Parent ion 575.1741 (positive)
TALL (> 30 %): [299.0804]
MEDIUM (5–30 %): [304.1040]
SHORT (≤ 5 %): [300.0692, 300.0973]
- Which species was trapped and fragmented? [2M+Na]+
- Formula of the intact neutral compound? C14H13FN2O3
- Sum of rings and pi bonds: 9
- MS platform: Bruker timsTOF Pro 2
- Energy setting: 20 eV
- Collision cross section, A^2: 238.3
